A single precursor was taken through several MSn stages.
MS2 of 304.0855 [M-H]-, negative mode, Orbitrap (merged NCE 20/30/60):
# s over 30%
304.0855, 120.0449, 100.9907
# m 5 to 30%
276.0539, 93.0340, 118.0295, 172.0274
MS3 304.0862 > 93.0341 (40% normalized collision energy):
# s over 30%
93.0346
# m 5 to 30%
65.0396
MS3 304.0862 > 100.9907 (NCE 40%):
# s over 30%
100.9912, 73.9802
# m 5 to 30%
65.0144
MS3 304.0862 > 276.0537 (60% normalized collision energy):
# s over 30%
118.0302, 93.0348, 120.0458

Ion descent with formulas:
C15H15ClN3O2- -(C9H10ClN3O)-> C6H5O-
C15H15ClN3O2- -(C12H13NO2)-> C3H2ClN2-
C15H15ClN3O2- -(C2H4)-> C13H11ClN3O2-
Q: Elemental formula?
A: C15H16ClN3O2
Q: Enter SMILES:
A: CC(C(=O)NC1CCOc2ccccc21)n1cc(Cl)cn1
